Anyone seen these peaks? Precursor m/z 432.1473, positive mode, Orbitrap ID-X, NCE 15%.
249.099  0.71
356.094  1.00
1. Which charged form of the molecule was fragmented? [M+H]+
2. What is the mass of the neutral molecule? 431.1403
3. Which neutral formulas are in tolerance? C22H25NO6S (-0.5 ppm), C10H23ClF5N9S (-1.3 ppm), C20H23Cl2N7 (+1.9 ppm), C15H22FN7O5S (+3.0 ppm), C14H23FN9O2PS (-3.9 ppm); 99 CHNOPSFCl formulas within 5 ppm
4. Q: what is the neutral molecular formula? C22H25NO6S
5. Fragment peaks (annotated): 356.094 C19H18NO4S+, 249.099 C13H15NO4+
6. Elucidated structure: COCCOC(=O)c1c(C)oc2ccc(NS(=O)(=O)c3c(C)cc(C)cc3C)cc12
